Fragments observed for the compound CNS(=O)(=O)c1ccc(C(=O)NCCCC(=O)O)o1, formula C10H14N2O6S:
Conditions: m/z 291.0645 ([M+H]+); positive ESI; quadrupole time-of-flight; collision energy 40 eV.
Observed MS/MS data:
68.0497 100
69.0343 3
77.0399 2
78.0011 80
95.0125 31
96.0445 44
97.0422 2
111.0074 30
111.0109 7
122.0574 3
124.0395 100
135.0596 5
147.0555 3
183.0295 3
188.0015 64
190.0426 2
